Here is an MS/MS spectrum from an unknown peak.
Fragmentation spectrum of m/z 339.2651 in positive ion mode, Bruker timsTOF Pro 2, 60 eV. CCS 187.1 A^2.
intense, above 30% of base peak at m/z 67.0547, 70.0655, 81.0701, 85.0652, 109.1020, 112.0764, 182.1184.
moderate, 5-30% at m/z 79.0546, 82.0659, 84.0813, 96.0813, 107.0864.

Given [M+H]+, one obtains M = 339.2651 - 1.0073 = 338.2578 Da.
Note: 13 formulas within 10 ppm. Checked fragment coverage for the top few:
C12H34N8OS +0.6 ppm, 34%
C19H34N2O3 +2.6 ppm, 100%
C17H31FN6 -4.7 ppm, 70%
C24H34O -9.3 ppm, 62%
m/z 182.1184 cannot arise from C17H31FN6, but from C19H34N2O3 it is readily C10H16NO2+.
The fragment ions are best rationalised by C19H34N2O3 (delta +2.6 ppm, RDBE 4).
Product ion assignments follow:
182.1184 C10H16NO2+, loss of C9H19NO
112.0764 C6H10NO+, loss of C13H25NO2
109.1020 C8H13+, loss of C11H22N2O3
85.0652 C5H9O+, loss of C14H26N2O2
84.0813 C5H10N+, loss of C14H25NO3; tetrahydropyridinium (piperidine type)
81.0701 C6H9+, loss of C13H26N2O3
79.0546 C6H7+, loss of C13H28N2O3
70.0655 C4H8N+, loss of C15H27NO3
67.0547 C5H7+, loss of C14H28N2O3
Match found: C19H34N2O3 / C1CC(NC(=O)C2CCOCC2)CCN1CC1(O)CCC(C)CC1
